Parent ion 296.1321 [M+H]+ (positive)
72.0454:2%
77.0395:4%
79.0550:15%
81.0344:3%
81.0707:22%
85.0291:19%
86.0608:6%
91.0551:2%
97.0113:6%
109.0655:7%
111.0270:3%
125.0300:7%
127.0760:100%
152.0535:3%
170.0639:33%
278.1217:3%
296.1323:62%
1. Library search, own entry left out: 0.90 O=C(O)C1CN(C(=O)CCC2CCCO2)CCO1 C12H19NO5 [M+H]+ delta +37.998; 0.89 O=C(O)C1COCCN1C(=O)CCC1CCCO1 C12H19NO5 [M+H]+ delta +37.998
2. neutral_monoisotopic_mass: 295.1242
3. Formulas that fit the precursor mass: C13H15F2N5O (+1.2 ppm), C15H21NO3S (+2.1 ppm), C10H16F3N5O2 (-2.7 ppm), C11H20F2N3O2P (-4.4 ppm); 20 CHNOPSFCl formulas within 10 ppm
4. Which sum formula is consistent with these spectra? C15H21NO3S
5. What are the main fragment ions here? 170.0639 C8H12NOS+; 127.0760 C7H11O2+; 125.0300 C6H7NS+; 109.0655 C7H9O+; 97.0113 C5H5S+; 85.0291 C4H5O2+; 81.0707 C6H9+; 79.0550 C6H7+
6. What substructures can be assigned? amide; morpholine; thiophene
7. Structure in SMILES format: O=C(CCC1CCCO1)N1CCOC(c2cccs2)C1
8. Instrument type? Bruker timsTOF Pro 2
9. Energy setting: 20/40/60 eV combined
10. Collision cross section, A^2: 169.6
